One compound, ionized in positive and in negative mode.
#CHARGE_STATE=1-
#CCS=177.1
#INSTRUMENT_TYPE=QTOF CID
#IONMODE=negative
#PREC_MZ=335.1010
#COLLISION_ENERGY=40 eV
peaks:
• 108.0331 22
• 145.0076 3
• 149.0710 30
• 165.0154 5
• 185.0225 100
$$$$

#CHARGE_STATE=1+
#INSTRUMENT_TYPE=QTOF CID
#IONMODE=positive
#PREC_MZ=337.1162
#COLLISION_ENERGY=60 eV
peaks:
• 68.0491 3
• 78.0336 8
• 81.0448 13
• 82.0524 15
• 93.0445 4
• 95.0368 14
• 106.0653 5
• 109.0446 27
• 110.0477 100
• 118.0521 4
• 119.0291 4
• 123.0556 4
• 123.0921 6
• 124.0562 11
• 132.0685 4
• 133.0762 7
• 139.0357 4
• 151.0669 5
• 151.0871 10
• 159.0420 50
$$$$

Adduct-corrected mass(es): 336.1083 from 335.1010 as [M-H]-; 336.1089 from 337.1162 as [M+H]+.
Formula: C17H15F3N2O2
Fragments: from the [M+H]+ precursor, 159.0420 C8H6F3+, 110.0477 C5H6N2O+, 109.0446 C7H6F+, 95.0368 C5H5NO+, 82.0524 C4H6N2+
Name: 1-{3-methyl-1H,2H,3H-pyrido[2,3-b][1,4]oxazin-1-yl}-2-[3-(trifluoromethyl)phenyl]ethan-1-one
Smiles: c1ccnc2c1N(C(=O)Cc1cccc(C(F)(F)F)c1)CC(C)O2
